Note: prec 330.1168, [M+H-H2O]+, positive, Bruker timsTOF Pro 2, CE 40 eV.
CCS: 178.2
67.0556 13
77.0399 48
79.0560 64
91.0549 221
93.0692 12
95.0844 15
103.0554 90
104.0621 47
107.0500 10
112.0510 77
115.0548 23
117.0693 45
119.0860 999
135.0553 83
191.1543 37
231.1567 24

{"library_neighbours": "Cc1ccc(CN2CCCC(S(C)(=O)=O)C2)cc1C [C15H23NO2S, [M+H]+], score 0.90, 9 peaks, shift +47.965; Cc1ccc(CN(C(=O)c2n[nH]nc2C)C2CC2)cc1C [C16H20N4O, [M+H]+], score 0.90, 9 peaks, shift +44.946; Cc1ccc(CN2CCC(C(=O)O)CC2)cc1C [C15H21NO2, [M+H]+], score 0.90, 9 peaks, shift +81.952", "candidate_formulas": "C8H17ClF3N9O (+1.2 ppm), C18H21NO4S (+2.8 ppm), C11H26NO7PS (+9.6 ppm); 72 CHNOPSFCl formulas within 10 ppm", "formula": "C18H21NO4S", "fragments": "119.0860 C9H11+, 103.0554 C8H7+, 91.0549 C7H7+", "diagnostic_ions": "91.0549 = benzyl/tropylium; 77.0399 = phenyl", "smiles": "C(C(=O)O)c1ccccc1CNS(=O)(=O)c1c(C)cc(C)cc1C", "name": "2-{2-[(2,4,6-trimethylbenzenesulfonamido)methyl]phenyl}acetic acid"}
